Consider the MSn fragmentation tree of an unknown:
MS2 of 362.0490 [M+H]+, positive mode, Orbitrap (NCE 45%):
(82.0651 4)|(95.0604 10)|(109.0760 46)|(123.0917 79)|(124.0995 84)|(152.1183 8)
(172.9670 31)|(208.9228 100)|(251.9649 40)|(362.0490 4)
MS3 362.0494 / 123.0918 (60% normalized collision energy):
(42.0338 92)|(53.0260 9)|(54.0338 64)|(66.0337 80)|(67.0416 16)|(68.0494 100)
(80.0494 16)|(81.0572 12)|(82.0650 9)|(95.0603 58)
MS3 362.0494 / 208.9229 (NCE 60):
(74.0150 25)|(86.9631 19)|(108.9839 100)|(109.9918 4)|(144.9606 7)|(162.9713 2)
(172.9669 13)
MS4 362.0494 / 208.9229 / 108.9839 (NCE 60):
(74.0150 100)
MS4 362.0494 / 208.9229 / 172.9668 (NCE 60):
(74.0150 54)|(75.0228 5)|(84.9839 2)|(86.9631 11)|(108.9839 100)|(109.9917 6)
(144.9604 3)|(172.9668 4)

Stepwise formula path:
C14H18Cl2N3O2S+, minus C7H7Cl2NO2S gives C7H11N2+
C14H18Cl2N3O2S+, minus C8H15N3 gives C6H3Cl2O2S+, minus ClHO2S gives C6H2Cl+
formula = C14H17Cl2N3O2S
smiles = CCn1ncc(CN(C)S(=O)(=O)c2cc(Cl)ccc2Cl)c1C
